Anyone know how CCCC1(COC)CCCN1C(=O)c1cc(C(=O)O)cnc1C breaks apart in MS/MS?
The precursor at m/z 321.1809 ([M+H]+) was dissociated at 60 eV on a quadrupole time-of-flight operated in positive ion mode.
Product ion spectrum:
big peaks [over 30%]:
80.050 [C5H6N+],108.045 [C6H6NO+],136.040 [C7H6NO2+],164.035 [C8H6NO3+]
mid-size peaks [5 to 30%]:
65.039 [C5H5+],67.018 [C4H3O+],82.065 [C5H8N+],85.065 [C5H9O+],92.050 [C6H6N+],118.029 [C7H4NO+],120.045 [C7H6NO+],138.054 [C7H8NO2+],151.063,166.050 [C8H8NO3+]
small peaks [up to 5%]:
67.042 [C4H5N+],79.054 [C6H7+],90.034 [C6H4N+],126.129 [C8H16N+]
Ion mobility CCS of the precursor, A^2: 179.3
